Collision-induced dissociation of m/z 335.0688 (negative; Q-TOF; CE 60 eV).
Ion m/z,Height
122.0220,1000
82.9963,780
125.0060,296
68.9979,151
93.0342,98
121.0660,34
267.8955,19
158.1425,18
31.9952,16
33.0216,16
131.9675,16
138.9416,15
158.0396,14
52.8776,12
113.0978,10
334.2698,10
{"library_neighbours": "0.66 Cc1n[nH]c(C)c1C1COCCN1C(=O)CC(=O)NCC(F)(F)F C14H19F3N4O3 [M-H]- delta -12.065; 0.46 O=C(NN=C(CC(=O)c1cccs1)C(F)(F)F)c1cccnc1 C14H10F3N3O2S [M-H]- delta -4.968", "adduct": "[M-H]-", "formula": "C13H15F3N2O3S", "precursor_ion": "C13H14F3N2O3S-", "smiles": "C(=O)(CC(=O)N1CCOC(c2cccs2)C1)NCC(F)(F)F"}
